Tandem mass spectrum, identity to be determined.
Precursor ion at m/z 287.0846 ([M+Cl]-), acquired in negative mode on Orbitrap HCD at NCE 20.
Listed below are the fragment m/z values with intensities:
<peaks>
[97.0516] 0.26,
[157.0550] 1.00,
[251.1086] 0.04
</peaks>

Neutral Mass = 252.1157
Formula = C10H16N6S
Rdbe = 6
Smiles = CN=C(NC#N)NCCSCc1nc[nH]c1C
Name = cimetidine
